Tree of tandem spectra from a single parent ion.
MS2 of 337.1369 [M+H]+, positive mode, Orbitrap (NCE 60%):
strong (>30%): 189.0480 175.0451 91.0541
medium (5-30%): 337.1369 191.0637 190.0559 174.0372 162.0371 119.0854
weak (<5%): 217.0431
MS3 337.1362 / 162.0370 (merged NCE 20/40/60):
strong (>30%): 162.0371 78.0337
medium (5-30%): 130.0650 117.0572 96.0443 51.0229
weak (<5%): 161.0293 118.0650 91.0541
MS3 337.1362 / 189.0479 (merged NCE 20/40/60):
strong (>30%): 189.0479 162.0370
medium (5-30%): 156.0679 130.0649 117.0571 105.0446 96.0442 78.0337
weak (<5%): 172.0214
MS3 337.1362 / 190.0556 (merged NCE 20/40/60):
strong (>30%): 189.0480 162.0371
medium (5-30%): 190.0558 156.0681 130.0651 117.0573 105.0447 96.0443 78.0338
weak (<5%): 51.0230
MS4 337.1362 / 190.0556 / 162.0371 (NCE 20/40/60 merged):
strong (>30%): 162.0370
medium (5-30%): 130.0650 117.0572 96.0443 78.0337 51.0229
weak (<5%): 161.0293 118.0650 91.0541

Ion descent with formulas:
C20H21N2OS+, minus C11H13NO gives C9H8NS+
C20H21N2OS+, minus C10H12O gives C10H9N2S+
C20H21N2OS+, minus C10H11O gives C10H10N2S+, minus CH2N gives C9H8NS+
Give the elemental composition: C20H20N2OS. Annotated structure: C(CC)(C(=O)NCc1ccnc(-c2cccs2)c1)c1ccccc1.
